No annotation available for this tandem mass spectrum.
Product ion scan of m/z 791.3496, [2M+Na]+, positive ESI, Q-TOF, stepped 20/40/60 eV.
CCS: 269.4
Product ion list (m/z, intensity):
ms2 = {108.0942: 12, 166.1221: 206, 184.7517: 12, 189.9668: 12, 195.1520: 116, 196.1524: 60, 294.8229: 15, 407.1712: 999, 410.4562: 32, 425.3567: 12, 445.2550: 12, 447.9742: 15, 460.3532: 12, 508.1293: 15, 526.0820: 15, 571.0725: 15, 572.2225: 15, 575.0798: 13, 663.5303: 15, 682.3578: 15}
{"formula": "C20H24N4O4", "smiles": "CC1(C)CN(C(=O)C2CC2)CCN1Cc1nc(-c2ccc3c(c2)OCO3)no1"}
